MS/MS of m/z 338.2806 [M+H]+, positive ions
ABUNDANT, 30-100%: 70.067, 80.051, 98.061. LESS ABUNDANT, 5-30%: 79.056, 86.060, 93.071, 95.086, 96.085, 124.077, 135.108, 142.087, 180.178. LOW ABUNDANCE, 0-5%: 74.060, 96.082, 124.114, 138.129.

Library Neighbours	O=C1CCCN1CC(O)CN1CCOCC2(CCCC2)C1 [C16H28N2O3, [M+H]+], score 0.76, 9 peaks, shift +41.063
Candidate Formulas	C12H35N9S (-0.9 ppm), C19H35N3O2 (+1.2 ppm), C17H34F3N3 (+8.4 ppm), C14H33F2N7 (-9.6 ppm); 8 CHNOPSFCl formulas within 10 ppm
Formula	C19H35N3O2
Diagnostic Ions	70.067 = pyrrolinium (proline/pyrrolidine immonium)
Name	1-(2-hydroxy-3-{4-[3-(pyrrolidin-1-yl)propyl]piperidin-1-yl}propyl)pyrrolidin-2-one
Smiles	O=C1CCCN1CC(O)CN1CCC(CCCN2CCCC2)CC1
Instrument	Bruker timsTOF Pro 2
Collision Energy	60 eV
Ccs	189.4
